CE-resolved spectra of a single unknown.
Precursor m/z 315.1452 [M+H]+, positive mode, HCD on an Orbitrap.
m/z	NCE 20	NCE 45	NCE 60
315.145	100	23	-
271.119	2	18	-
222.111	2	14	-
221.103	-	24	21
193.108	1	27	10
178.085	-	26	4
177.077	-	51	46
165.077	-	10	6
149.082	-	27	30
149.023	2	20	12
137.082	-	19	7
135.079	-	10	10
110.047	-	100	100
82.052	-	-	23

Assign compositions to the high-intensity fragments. 271.119 C14H15N4O2+; 222.111 C10H14N4O2+; 221.103 C10H13N4O2+; 193.108 C9H13N4O+; 178.085 C8H10N4O+; 177.077 C8H9N4O+; 149.082 C7H9N4+; 137.082 C6H9N4+
What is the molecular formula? C16H18N4O3
Putative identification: N-[2-(MORPHOLIN-4-YL)PYRIMIDIN-5-YL]-2-PHENOXYACETAMIDE
Write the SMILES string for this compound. O=C(COc1ccccc1)Nc1cnc(N2CCOCC2)nc1
